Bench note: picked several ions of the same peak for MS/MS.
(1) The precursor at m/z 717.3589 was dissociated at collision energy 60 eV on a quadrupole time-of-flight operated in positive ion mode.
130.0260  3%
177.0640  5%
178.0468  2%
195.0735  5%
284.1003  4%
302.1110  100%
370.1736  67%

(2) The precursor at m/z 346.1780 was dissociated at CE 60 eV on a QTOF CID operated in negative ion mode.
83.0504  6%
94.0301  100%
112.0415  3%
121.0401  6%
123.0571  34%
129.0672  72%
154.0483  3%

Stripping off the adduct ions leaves 347.1848 from 717.3589 as [2M+Na]+; 347.1853 from 346.1780 as [M-H]-.
{"formula": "C18H25N3O4", "fragments": "from the [2M+Na]+ precursor, 370.1736 C18H25N3NaO4+; 302.1110 C13H17N3NaO4+; 284.1003 C13H15N3NaO3+; 195.0735 C7H12N2NaO3+; 177.0640 C7H10N2NaO2+", "smiles": "CC(=O)N1CCOCC1C(=O)NCc1cccnc1OC1CCCC1"}
